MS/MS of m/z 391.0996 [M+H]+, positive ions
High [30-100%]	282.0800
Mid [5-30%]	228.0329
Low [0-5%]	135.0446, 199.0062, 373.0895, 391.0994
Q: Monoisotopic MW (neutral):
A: 390.0919
Q: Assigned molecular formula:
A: C15H22N2O6S2
Q: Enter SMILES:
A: Cc1cc(S(=O)(=O)N2CCCC(S(=O)(=O)N(C)C)C2)ccc1C(=O)O
Q: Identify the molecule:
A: 4-{[3-(dimethylsulfamoyl)piperidin-1-yl]sulfonyl}-2-methylbenzoic acid
Q: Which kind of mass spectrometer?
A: Bruker timsTOF Pro 2
Q: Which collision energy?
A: 20 eV
Q: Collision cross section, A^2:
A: 183.2
